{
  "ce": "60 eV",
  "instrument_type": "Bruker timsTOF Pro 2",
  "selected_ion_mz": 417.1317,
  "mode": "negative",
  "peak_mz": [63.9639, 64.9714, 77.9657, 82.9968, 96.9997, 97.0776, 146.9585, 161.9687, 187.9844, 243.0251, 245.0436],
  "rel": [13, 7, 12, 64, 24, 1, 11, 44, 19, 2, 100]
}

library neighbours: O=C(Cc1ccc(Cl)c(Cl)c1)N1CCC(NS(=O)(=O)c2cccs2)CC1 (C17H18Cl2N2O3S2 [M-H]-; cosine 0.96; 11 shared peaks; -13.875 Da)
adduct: [M-H]-
formula: C21H26N2O3S2
smiles: O=C(Cc1ccc2c(c1)CCCC2)N1CCC(NS(=O)(=O)c2cccs2)CC1
